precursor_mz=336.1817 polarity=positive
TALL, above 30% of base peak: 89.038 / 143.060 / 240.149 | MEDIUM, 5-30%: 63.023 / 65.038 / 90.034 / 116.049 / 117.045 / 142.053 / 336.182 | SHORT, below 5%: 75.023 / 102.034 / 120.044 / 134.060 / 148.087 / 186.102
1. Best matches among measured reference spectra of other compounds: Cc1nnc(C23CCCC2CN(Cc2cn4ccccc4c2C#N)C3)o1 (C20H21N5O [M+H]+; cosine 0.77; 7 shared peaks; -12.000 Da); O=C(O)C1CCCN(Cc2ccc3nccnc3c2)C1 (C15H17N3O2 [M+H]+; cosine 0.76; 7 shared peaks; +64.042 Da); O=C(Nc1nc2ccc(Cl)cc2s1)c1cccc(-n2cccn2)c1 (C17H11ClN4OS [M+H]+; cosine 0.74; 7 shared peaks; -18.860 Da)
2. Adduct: [M+H]+
3. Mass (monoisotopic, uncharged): 335.1746
4. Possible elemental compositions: C11H22F5N5O (-0.1 ppm), C19H21N5O (-0.6 ppm), C11H25N7O3S (+1.4 ppm); 13 CHNOPSFCl formulas within 5 ppm
5. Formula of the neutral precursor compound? C19H21N5O
6. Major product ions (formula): 240.149 C15H18N3+; 143.060 C9H7N2+; 63.023 C5H3+
7. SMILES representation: c1(CN2CCCC(COc3cnccn3)C2)ccc2nccnc2c1
8. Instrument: Orbitrap ID-X, MSn scans merged into one pseudo-MS2
9. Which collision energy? NCE 20/30/40/60 merged
